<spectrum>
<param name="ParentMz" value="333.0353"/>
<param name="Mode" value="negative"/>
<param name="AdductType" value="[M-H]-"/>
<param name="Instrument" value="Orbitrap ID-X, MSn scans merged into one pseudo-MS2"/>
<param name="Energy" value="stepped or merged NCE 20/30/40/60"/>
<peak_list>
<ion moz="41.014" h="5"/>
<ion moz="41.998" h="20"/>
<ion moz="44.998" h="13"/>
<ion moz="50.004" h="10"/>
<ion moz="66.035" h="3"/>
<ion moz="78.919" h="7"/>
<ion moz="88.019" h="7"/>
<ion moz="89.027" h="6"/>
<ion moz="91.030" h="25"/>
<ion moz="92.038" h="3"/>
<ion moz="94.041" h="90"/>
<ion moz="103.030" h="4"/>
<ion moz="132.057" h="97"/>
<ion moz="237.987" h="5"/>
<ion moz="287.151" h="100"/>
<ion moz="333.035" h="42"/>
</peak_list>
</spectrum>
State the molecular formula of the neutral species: C14H15BrN4O. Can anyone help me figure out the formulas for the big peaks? 237.987 C10H9BrNO-, 94.041 C4H4N3-, 78.919 Br-, 50.004 C3N-, 41.998 CNO-. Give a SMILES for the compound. CC(NC(=O)C1(c2cccc(Br)c2)CC1)c1ncn[nH]1.
